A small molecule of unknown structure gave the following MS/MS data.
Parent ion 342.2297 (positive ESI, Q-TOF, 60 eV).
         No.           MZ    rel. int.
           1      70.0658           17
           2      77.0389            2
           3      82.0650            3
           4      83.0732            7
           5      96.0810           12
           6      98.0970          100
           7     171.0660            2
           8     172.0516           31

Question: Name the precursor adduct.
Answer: [M+H]+
Question: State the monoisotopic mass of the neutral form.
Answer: 341.2216
Question: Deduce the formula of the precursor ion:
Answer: C19H28N5O+
Question: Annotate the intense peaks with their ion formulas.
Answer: 172.0516 C9H6N3O+, 98.0970 C6H12N+, 96.0810 C6H10N+, 83.0732 C5H9N+, 70.0658 C4H8N+
Question: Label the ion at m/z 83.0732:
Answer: C5H9N+
Question: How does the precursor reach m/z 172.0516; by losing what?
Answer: C10H22N2
Question: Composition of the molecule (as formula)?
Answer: C19H27N5O
Question: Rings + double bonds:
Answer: 9
Question: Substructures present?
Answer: amide; tertiary amine; benzene ring; piperidine
Question: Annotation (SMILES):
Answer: CC(C)CN(C(=O)c1ncn(-c2ccccc2)n1)C1CCN(C)CC1
